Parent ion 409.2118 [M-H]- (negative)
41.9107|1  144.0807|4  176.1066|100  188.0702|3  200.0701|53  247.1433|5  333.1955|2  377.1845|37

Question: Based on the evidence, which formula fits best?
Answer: C24H30N2O4
Question: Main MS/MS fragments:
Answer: 377.1845 C23H25N2O3-; 200.0701 C12H10NO2-; 176.1066 C11H14NO-
Question: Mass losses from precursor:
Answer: CH4O (methanol) to 377.1845
Question: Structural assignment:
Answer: COC(=O)C(Cc1ccccc1)NC(=O)CCNC(=O)c1ccc(C(C)(C)C)cc1
Question: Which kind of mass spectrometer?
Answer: Orbitrap ID-X
Question: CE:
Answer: NCE 20
